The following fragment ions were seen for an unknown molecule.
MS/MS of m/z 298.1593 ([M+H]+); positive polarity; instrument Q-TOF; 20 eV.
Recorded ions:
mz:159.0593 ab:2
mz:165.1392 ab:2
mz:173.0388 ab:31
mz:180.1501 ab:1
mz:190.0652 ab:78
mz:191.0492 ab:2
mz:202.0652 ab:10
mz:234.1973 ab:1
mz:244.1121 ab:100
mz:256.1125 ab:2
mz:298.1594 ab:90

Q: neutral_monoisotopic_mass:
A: 297.1511
Q: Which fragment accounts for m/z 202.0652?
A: C7H12N3O2S+
Q: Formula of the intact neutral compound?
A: C14H23N3O2S
Q: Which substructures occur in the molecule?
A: sulfonamide, imidazole
Q: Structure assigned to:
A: N,N-bis(cyclopropylmethyl)-2-(propan-2-yl)-1H-imidazole-4-sulfonamide
Q: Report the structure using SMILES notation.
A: CC(C)c1nc(S(=O)(=O)N(CC2CC2)CC2CC2)c[nH]1
